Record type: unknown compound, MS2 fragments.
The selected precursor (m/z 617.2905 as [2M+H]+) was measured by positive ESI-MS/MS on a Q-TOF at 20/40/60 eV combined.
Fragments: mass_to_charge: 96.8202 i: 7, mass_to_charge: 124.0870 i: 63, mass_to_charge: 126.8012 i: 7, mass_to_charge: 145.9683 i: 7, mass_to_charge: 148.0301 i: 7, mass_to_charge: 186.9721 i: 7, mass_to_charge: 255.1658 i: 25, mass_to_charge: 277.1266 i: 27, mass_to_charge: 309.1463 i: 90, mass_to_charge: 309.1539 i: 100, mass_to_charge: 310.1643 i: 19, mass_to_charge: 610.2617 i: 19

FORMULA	C13H20N6OS
NAME	3-(1-methoxyethyl)-N-(1-{5H,6H,7H,8H-[1,2,4]triazolo[4,3-a]pyridin-3-yl}ethyl)-1,2,4-thiadiazol-5-amine
SMILES	COC(C)c1nsc(NC(C)c2nnc3n2CCCC3)n1
